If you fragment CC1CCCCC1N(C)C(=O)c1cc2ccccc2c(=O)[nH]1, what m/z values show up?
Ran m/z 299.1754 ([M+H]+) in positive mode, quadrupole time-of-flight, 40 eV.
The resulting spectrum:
strong (>30%): 144.0453 172.0400
medium (5-30%): 162.0560 185.0721
weak (<5%): 89.0390 97.1018 203.0824
